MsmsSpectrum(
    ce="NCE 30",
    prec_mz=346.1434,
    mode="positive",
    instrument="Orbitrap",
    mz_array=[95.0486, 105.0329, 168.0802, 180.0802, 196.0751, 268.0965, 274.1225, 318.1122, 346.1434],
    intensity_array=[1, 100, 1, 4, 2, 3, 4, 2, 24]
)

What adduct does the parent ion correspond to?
[M+H]+
Which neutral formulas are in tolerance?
C9H22Cl2FN9 (+0.6 ppm), C22H19NO3 (-1.1 ppm), C17H19F4NO2 (+2.7 ppm), C9H24ClN7O3S (+3.3 ppm); 32 CHNOPSFCl formulas within 5 ppm
What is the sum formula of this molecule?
C22H19NO3
Q: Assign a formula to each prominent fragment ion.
274.1225 C19H16NO+, 180.0802 C13H10N+, 105.0329 C7H5O+
Identify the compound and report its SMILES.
c1(C(=O)N(c2ccccc2)c2ccc(C(=O)OCC)cc2)ccccc1
Structure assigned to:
ethyl 4-(benzoylanilino)benzoate
